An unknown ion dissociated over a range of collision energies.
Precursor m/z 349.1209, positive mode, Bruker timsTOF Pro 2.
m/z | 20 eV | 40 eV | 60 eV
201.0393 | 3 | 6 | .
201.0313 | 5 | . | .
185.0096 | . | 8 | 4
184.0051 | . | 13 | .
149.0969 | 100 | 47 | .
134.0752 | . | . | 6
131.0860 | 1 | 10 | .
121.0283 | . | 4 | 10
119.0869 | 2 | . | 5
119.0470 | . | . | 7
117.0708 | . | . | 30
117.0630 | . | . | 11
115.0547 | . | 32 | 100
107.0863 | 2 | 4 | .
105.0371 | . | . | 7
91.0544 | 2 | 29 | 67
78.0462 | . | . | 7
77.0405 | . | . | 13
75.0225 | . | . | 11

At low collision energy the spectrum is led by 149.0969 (C10H13O+); at high energy, 115.0547 (C9H7+) takes over.
- What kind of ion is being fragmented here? [M+H]+
- Which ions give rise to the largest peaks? 184.0051 C7H6NO3S+; 149.0969 C10H13O+; 117.0708 C9H9+; 115.0547 C9H7+; 75.0225 C6H3+
- Formula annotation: C17H20N2O4S
- In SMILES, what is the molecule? c1(C(C)(COC)NC(=O)c2ccc(S(N)(=O)=O)cc2)ccccc1
